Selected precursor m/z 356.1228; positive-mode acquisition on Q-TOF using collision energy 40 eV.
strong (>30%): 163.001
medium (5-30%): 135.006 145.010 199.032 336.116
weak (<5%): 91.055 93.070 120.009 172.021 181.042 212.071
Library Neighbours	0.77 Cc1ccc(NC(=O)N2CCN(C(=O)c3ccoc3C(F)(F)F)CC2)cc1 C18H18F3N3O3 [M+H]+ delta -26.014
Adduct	[M+H]+
Neutral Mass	355.1144
Candidate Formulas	C9H16F3N9OS (+1.3 ppm), C16H16F3N3O3 (+3.2 ppm), C18H17N3O5 (-3.7 ppm), C14H18F5N3S (+3.8 ppm), C19H21N3S2 (-6.1 ppm); 85 CHNOPSFCl formulas within 10 ppm
Formula	C16H16F3N3O3
Rdbe	9
Groups	amide, pyrrolidine, furan, trifluoromethyl
Smiles	Cc1noc(C23CCCC2CN(C(=O)c2ccoc2C(F)(F)F)C3)n1
